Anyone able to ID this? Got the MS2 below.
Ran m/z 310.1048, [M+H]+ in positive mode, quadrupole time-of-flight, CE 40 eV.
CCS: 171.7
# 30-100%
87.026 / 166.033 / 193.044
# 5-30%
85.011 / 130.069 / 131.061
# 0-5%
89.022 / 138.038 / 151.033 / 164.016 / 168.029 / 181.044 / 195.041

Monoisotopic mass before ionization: 309.0970. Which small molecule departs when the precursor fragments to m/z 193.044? C5H11NS. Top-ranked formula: C14H19N3OS2. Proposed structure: Cc1sc2nc(CN(C)C3CCSC3)[nH]c(=O)c2c1C.
